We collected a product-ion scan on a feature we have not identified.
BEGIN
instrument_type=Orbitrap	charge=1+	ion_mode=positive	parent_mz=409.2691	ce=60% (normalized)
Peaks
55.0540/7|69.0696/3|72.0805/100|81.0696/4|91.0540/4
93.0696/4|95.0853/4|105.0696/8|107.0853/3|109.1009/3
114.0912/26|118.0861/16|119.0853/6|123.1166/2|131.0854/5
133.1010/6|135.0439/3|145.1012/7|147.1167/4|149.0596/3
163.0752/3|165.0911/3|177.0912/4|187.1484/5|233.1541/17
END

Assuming [M+NH4]+, subtracting the adduct gives 409.2691 - 18.0338 = 391.2353 Da for the neutral.
5 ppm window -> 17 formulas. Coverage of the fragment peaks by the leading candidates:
C22H33NO5 -1.5 ppm, 100%
C23H34FNOS +1.9 ppm, 81%
C23H29N5O -4.9 ppm, 81%
Flag: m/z 233.1541 has no C23H29N5O-derived formula; C22H33NO5 gives C15H21O2+.
The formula C22H33NO5 best accounts for the observed fragments, at -1.5 ppm and RDBE 7.
Fragment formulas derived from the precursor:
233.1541 C15H21O2+, loss of C7H16N2O3
118.0861 C5H12NO2+, loss of C17H25NO3
114.0912 C6H12NO+, loss of C16H25NO4
105.0696 C8H9+, loss of C14H28N2O5
72.0805 C4H10N+, loss of C18H27NO5; valine immonium
So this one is Berkedrimane A, C22H33NO5, with SMILES CC(=O)NC(C(=O)OC1CCC(C)(C)C2CC=C3C(=O)OCC3C12C)C(C)C.
What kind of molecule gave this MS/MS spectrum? Organoheterocyclic compounds > Naphthofurans
